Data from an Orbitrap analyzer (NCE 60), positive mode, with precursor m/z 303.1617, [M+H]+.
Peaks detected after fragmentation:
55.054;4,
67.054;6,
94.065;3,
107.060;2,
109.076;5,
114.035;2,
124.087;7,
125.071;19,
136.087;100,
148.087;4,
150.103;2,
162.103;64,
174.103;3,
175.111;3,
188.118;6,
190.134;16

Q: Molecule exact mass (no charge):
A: 302.1543
Q: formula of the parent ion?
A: C16H20FN4O+
Q: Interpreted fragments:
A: 190.134 C11H16N3+, 188.118 C11H14N3+, 162.103 C9H12N3+, 148.087 C8H10N3+, 136.087 C7H10N3+, 124.087 C6H10N3+, 109.076 C6H9N2+, 67.054 C5H7+
Q: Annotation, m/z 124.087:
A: C6H10N3+
Q: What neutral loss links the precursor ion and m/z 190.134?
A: C5H4FNO
Q: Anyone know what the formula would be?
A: C16H19FN4O
Q: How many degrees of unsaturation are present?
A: 9
Q: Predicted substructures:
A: aniline nitrogen, pyridine, pyrrolidine, pyrimidine, aryl fluoride
Q: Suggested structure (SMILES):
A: Cc1cc(C)nc(N2CCC(COc3ccc(F)cn3)C2)n1
